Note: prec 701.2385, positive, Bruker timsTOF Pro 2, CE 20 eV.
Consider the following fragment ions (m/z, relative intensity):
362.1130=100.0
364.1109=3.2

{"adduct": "[2M+Na]+", "formula": "C17H22ClNO4", "fragments": "362.1130 C17H22ClNNaO4+"}
